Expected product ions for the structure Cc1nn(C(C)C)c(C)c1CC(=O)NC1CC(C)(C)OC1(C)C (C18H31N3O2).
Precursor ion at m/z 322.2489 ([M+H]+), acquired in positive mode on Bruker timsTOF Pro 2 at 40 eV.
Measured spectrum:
ms2 = [(109.077, 100), (280.203, 78), (126.128, 52), (137.071, 34), (109.102, 30), (154.098, 15), (151.124, 11)]
